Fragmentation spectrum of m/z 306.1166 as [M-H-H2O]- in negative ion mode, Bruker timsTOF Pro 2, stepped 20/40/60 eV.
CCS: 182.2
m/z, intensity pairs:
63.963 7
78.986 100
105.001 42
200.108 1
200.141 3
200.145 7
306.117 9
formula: C16H23NO4S
smiles: CC(NC(=O)CS(=O)(=O)CCO)c1ccc2c(c1)CCCC2
